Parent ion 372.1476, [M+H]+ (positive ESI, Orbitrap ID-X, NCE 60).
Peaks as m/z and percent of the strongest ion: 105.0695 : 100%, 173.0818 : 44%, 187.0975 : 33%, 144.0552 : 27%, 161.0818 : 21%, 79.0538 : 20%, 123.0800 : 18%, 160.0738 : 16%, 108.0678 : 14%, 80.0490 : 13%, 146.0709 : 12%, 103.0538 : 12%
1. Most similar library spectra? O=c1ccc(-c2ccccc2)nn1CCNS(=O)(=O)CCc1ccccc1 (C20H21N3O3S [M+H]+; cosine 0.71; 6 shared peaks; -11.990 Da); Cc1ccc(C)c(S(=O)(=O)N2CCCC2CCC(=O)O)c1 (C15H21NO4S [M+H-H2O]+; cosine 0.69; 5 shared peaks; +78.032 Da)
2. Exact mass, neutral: 371.1416
3. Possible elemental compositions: C15H23Cl2N7 (+3.0 ppm), C18H21N5O2S (-3.4 ppm), C19H27Cl2NO2 (-4.2 ppm); 39 CHNOPSFCl formulas within 5 ppm
4. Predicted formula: C18H21N5O2S
5. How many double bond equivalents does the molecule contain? 11
6. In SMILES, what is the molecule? Cc1ccc(C)c(S(=O)(=O)NCCNc2ccc(-n3cccc3)nn2)c1
